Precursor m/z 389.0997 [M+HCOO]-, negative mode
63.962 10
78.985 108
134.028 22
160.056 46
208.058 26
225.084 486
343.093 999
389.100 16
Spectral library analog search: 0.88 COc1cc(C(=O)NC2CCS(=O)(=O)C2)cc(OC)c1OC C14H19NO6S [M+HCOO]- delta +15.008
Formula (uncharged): C15H18F2N2O3S
What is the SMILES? O=C(NC1CCS(=O)(=O)C1)NC1CCCc2c(F)cc(F)cc21
Instrument: Bruker timsTOF Pro 2
Collision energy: 20/40/60 eV combined
CCS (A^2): 199.7
